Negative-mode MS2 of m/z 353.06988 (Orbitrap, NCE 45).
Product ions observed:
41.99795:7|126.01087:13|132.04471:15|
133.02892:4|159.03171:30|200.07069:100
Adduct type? [M-H]-
Elemental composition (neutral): C19H15ClN2O3
Please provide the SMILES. O=C(Nc1cccc(Cl)c1)c1oc2ccccc2c1NC(=O)C1CC1
